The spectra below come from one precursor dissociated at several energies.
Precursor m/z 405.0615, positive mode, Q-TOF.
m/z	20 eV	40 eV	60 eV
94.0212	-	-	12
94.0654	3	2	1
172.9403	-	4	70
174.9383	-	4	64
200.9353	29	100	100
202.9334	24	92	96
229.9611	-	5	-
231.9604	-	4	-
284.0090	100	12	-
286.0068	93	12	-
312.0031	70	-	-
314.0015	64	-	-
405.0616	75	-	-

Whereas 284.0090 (C12H12BrFNO+) is the most intense fragment under gentle conditions, 200.9353 (C7H3BrFO+) prevails under harsh ones.
1. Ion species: [M+H]+
2. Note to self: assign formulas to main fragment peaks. 312.0031 C13H12BrFNO2+; 284.0090 C12H12BrFNO+; 200.9353 C7H3BrFO+; 172.9403 C6H3BrF+; 94.0212 C6H3F+
3. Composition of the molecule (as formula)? C19H18BrFN2O2
4. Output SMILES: O=C(Nc1ccccc1)C1CCN(C(=O)c2cc(F)ccc2Br)CC1
